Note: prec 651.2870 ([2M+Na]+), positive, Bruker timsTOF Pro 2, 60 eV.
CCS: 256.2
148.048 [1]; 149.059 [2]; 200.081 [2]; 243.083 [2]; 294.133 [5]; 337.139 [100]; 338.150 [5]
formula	C15H18N6O2
smiles	CCCCc1cc(NC(=O)Cn2nc3ccccn3c2=O)[nH]n1
name	N-(3-butyl-1H-pyrazol-5-yl)-2-{3-oxo-2H,3H-[1,2,4]triazolo[4,3-a]pyridin-2-yl}acetamide
